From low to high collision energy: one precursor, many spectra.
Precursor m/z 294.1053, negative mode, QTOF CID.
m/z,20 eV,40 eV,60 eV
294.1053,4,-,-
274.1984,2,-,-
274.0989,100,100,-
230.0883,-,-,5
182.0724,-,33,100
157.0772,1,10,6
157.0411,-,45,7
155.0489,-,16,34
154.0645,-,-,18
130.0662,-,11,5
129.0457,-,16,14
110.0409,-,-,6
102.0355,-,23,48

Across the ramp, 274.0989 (C17H12N3O-) is the base peak at the low end and 182.0724 (C11H8N3-) at the high end.
What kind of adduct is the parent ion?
[M-H]-
So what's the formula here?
C17H14FN3O
2D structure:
Cc1ccc(-c2cc(C(=O)Nc3ccccc3F)[nH]n2)cc1
